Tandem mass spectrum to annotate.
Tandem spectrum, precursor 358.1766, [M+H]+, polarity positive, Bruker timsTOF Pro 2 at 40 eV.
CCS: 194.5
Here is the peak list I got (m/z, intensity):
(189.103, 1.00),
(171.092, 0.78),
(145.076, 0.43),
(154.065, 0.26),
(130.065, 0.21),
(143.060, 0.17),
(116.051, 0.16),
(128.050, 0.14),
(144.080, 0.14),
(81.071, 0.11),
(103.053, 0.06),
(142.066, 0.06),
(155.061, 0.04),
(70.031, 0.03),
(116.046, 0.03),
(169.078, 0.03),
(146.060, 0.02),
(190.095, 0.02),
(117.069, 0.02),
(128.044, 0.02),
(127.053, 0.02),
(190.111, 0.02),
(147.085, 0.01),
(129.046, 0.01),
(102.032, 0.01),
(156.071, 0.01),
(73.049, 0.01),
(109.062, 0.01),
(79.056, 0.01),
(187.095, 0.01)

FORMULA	C19H23N3O4
GROUPS	carboxylic acid, nitrile, urea, benzene ring, morpholine
SMILES	N#Cc1cccc(C2CN(C(=O)NC3CCC(C(=O)O)CC3)CCO2)c1
